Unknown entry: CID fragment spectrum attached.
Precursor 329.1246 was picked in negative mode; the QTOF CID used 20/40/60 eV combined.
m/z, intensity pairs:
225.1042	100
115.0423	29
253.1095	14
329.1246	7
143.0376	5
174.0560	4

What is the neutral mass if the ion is [M-H]-? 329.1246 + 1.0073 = 330.1319 Da.
Candidates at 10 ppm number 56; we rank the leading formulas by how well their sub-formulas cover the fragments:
C11H19ClN8O2 -0.2 ppm, 100%
C16H18N4O4 -2.8 ppm, 100%
C12H14N10O2 +5.3 ppm, 100%
NOTE: C16H18N4O4 and C12H14N10O2 tie on coverage -> reporting C16H18N4O4 (-2.8 ppm, RDBE 10)
Explained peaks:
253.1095 C14H13N4O-, loss of C2H4O3
174.0560 C10H8NO2-, loss of C6H9N3O2
115.0423 C8H5N-, loss of C8H12N3O4
The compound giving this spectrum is 2-(methoxymethyl)-1-[4-(1H-1,2,3-triazol-1-yl)benzoyl]pyrrolidine-2-carboxylic acid, C16H18N4O4, SMILES COCC1(C(=O)O)CCCN1C(=O)c1ccc(-n2ccnn2)cc1.
